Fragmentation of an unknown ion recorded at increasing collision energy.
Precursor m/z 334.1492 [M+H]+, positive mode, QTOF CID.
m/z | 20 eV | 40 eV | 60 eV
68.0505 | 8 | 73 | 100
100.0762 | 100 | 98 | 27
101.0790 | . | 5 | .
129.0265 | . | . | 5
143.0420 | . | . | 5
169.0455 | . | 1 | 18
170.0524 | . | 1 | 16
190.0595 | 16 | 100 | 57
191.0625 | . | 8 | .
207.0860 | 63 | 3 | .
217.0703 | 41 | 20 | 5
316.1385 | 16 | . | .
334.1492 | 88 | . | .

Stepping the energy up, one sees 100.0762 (C5H10NO+) lose its lead to 68.0505 (C4H6N+).
{"formula": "C13H18F3N5O2", "smiles": "COC1CNC(C(=O)NCCNc2nccc(C(F)(F)F)n2)C1"}
